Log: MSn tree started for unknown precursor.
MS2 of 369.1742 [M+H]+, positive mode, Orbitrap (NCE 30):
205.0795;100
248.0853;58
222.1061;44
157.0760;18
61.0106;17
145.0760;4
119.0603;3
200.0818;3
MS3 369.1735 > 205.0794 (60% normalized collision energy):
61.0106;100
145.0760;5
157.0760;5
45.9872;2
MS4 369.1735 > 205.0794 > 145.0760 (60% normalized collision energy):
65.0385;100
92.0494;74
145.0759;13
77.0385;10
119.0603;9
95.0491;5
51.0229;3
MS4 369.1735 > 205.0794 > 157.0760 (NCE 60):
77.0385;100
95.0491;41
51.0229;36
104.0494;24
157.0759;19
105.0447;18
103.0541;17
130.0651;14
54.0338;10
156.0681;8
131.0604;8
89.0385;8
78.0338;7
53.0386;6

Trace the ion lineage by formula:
C20H25N4OS+ -(C9H12N2O)-> C11H13N2S+ -(C2H4S)-> C9H9N2+
C20H25N4OS+ -(C9H12N2O)-> C11H13N2S+ -(CH4S)-> C10H9N2+
Proposed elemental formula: C20H24N4OS
Enter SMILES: CSCCC(NC(=O)NCCc1ccccc1)c1nc2ccccc2[nH]1
